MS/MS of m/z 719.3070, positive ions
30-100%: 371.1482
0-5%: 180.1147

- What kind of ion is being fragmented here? [2M+Na]+
- MONOISOTOPIC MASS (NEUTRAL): 348.1586
- Predicted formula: C20H20N4O2
- What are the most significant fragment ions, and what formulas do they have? 371.1482 C20H20N4NaO2+
- Compound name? 4-methyl-1-[2-oxo-2-(6-phenyl-1,2,3,4-tetrahydroquinolin-1-yl)ethyl]-4,5-dihydro-1H-1,2,4-triazol-5-one
- What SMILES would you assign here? c1cccc(-c2ccc3c(c2)CCCN3C(=O)Cn2ncn(C)c2=O)c1
- MS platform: Bruker timsTOF Pro 2
- CE: 40 eV
- CCS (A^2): 278.7
